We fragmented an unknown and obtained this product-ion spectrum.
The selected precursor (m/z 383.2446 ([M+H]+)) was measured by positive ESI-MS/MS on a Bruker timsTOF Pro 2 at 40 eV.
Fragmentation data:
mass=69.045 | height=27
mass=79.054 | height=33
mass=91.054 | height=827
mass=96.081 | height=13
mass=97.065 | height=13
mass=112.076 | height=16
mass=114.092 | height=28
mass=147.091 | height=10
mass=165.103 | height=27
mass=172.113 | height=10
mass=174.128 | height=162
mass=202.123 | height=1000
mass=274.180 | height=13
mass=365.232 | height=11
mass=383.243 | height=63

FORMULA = C22H30N4O2
SMILES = c1cccc(CN2CCC(C(=O)NC3CC(Cn4cccn4)CC3O)CC2)c1
NAME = rac-1-benzyl-N-[(1R,2R)-2-hydroxy-4-[(1H-pyrazol-1-yl)methyl]cyclopentyl]piperidine-4-carboxamide
